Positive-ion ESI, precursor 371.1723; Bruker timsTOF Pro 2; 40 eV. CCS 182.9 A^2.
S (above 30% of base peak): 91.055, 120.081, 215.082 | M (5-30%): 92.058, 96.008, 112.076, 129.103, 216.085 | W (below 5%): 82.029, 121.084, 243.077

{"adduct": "[M+H]+", "precursor_ion": "C19H23N4O4+", "fragments": "215.082 C12H11N2O2+; 120.081 C8H10N+; 91.055 C7H7+", "formula": "C19H22N4O4", "rdbe": "11", "smiles": "NC(=O)C1CCN(C(=O)Cn2c(=O)ccn(Cc3ccccc3)c2=O)CC1"}
